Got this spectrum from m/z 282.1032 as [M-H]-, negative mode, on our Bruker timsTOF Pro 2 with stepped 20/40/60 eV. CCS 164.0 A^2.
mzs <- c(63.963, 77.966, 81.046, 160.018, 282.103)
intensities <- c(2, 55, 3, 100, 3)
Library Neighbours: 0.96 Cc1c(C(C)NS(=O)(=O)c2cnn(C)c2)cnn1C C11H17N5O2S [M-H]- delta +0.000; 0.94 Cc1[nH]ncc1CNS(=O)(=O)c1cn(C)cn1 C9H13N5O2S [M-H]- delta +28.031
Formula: C11H17N5O2S
Smiles: Cc1nn(C)c(C)c1CNS(=O)(=O)c1cnn(C)c1
